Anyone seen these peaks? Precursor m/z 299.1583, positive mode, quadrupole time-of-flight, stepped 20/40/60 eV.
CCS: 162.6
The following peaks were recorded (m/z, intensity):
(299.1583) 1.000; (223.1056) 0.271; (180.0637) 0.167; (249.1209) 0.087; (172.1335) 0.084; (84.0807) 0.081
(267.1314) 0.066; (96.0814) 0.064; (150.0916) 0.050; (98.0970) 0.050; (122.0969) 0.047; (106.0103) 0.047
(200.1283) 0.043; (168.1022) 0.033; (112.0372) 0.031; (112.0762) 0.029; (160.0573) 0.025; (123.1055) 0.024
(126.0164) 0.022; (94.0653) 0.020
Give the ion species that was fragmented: [M+H]+
neutral_monoisotopic_mass: 298.1504
Molecular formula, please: C12H21F3N2O3
Which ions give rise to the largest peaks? 249.1209 C11H16F3N2O+, 223.1056 C9H14F3N2O+, 180.0637 C7H9F3NO+
Structure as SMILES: COCC(O)CN1CCCC(C(=O)NCC(F)(F)F)C1
